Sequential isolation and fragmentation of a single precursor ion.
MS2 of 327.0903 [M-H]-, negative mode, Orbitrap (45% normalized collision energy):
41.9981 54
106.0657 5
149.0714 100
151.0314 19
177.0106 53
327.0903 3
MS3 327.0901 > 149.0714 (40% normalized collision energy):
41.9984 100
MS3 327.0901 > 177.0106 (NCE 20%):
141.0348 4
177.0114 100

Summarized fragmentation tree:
C18H16ClN2O2- -(C10H7ClO)-> C8H9N2O-
C18H16ClN2O2- -(C8H10N2O)-> C10H6ClO-
Question: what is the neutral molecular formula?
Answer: C18H17ClN2O2
Question: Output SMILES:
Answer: O=C(N)c1cc(NC(=O)C2CC2c2ccc(Cl)cc2)ccc1C
